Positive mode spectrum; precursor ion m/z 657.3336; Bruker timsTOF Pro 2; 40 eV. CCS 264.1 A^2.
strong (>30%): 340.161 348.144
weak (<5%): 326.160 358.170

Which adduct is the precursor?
[2M+Na]+
Determine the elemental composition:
C15H22F3N3O
Which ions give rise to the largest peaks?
340.161 C15H22F3N3NaO+
